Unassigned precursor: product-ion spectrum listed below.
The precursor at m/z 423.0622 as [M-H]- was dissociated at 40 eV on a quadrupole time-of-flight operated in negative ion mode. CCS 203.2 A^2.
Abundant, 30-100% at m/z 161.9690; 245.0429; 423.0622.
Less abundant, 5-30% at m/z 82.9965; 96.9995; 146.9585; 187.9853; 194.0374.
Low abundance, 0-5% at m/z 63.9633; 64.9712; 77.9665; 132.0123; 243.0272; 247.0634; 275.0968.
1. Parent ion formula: C19H20ClN2O3S2-
2. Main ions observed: 194.0374 C10H9ClNO-, 187.9853 C6H6NO2S2-, 161.9690 C4H4NO2S2-, 146.9585 C4H3O2S2-, 82.9965 C4H3S-
3. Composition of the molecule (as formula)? C19H21ClN2O3S2
4. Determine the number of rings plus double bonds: 10
5. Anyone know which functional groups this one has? amide; sulfonamide; benzene ring; piperidine; thiophene; aryl chloride
6. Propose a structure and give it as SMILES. O=C(N1CCC(NS(=O)(=O)c2cccs2)CC1)C1(c2ccc(Cl)cc2)CC1
7. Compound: N-{1-[1-(4-chlorophenyl)cyclopropanecarbonyl]piperidin-4-yl}thiophene-2-sulfonamide
